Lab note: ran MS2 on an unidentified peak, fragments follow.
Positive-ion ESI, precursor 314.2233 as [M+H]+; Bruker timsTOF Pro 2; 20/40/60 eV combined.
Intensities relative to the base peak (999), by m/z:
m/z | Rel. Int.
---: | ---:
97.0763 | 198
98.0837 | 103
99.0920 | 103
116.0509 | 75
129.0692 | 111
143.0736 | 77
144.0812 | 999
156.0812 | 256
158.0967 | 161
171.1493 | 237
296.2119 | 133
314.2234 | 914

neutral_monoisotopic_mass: 313.2154. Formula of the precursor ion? C19H28N3O+. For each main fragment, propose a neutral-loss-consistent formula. 171.1493 C9H19N2O+, 158.0967 C11H12N+, 156.0812 C11H10N+, 144.0812 C10H10N+, 97.0763 C5H9N2+. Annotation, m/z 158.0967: C11H12N+. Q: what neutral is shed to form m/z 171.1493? C10H9N. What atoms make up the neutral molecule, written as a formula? C19H27N3O. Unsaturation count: 8. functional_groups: alcohol; tertiary amine; benzene ring; pyridine; piperazine. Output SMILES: Cc1cc(CN2CCN(CC(C)(C)O)CC2)c2ccccc2n1.
